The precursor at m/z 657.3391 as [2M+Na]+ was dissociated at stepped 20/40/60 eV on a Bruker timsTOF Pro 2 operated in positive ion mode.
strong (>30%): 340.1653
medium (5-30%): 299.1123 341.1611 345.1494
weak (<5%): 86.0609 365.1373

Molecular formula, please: C17H23N3O3. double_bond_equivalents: 8. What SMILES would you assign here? COc1cccc(CNC(=O)CCCc2nc(C(C)C)no2)c1.
